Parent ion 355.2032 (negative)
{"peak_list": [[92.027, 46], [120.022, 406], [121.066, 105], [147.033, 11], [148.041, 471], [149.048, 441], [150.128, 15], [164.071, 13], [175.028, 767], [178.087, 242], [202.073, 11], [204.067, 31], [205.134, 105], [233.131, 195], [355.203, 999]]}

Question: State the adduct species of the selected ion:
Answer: [M-H]-
Question: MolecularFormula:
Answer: C21H28N2O3
Question: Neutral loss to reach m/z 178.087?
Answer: C11H15NO
Question: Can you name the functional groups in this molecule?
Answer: amide; benzene ring
Question: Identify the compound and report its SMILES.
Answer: CCOc1ccc(C(=O)NCC(=O)NC23CC4CC(CC(C4)C2)C3)cc1
Question: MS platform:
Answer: Bruker timsTOF Pro 2
Question: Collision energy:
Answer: 40 eV
Question: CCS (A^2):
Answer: 200.1
